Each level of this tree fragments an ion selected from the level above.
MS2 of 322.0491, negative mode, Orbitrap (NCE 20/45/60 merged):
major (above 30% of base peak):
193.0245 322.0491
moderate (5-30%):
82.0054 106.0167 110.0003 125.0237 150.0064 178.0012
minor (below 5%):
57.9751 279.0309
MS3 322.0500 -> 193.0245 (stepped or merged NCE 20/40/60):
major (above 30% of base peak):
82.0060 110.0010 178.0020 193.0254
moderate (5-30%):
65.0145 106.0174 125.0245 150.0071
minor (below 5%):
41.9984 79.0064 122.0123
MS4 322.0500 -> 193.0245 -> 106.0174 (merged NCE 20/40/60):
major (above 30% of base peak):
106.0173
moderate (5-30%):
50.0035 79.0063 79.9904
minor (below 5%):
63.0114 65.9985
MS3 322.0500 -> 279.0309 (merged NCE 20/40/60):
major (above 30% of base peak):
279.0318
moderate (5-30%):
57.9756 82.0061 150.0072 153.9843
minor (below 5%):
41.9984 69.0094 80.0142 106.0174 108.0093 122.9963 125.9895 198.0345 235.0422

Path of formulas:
C13H12N3O5S- -(C2H3O)-> C11H9N3O4S-
Identify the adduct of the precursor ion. [M-H]-. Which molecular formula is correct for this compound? C13H13N3O5S. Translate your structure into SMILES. COc1coc(C(=O)Nc2nnc(C3CCCO3)s2)cc1=O.
